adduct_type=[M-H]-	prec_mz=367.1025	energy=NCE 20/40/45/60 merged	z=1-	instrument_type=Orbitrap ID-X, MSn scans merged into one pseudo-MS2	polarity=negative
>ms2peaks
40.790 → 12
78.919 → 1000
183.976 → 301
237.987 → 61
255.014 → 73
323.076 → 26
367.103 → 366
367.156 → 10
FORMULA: C17H25BrN2O2
FRAGMENTS: 255.014 C10H12BrN2O-, 237.987 C10H9BrNO-, 183.976 C7H7BrN-, 78.919 Br-
SMILES: Cc1cc(NC(=O)C(C)N2CCCC(C(C)O)C2)ccc1Br
